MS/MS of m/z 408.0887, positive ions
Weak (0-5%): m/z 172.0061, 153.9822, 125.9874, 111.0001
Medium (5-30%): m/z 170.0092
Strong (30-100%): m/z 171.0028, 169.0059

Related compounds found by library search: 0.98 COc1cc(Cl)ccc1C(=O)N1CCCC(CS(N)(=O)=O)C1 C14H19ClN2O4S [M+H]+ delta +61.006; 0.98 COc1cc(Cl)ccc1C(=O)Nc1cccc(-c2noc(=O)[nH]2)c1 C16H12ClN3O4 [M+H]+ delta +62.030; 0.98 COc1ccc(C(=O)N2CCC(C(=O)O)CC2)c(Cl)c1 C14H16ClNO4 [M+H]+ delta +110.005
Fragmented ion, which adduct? [M+H]+
Proposed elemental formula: C19H19Cl2N3O3
Resolved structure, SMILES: COc1ccc(Cl)cc1C(=O)N1CCC(C(=O)Nc2ccc(Cl)cn2)CC1
MS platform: Bruker timsTOF Pro 2
CE: 40 eV
CCS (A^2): 188.6
